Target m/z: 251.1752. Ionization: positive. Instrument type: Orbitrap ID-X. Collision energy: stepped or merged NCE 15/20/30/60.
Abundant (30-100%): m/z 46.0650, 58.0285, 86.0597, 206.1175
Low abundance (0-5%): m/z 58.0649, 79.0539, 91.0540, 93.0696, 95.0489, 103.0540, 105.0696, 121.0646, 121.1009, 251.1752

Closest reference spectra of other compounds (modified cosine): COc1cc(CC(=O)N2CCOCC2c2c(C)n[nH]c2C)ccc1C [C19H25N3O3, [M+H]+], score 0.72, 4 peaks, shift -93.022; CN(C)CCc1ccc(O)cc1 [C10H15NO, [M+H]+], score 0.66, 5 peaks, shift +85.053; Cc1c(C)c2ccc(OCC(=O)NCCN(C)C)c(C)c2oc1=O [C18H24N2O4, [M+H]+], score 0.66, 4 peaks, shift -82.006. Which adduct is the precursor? [M+H]+. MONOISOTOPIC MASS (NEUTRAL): 250.1681. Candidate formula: C14H22N2O2. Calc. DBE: 5. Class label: Phenoxy compounds. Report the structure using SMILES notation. N(C)(C)C(C)c1cccc(OC(=O)N(C)CC)c1. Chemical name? rivastigmine.
